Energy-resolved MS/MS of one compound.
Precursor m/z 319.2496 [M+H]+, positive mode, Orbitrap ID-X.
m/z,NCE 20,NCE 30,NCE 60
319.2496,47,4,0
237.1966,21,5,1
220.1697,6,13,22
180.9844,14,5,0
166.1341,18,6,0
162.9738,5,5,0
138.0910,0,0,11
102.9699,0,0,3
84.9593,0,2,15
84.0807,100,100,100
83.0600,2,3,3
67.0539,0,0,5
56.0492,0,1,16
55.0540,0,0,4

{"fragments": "237.1966 C14H25N2O+; 220.1697 C14H22NO+; 166.1341 C9H16N3+; 138.0910 C8H12NO+; 84.0807 C5H10N+; 56.0492 C3H6N+", "formula": "C18H30N4O", "smiles": "Cc1nccn1CC1CCCN1C(=O)CC1(CN)CCCCC1"}
